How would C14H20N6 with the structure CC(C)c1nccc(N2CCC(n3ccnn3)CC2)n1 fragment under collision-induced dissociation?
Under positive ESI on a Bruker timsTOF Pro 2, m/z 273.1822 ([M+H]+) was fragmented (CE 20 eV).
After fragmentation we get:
150.104 99 C8H12N3+
151.110 68 C8H13N3+
163.111 185 C9H13N3+
190.134 38 C11H16N3+
204.150 667 C12H18N3+
205.158 573 C12H19N3+
245.177 58
273.183 999 C14H21N6+
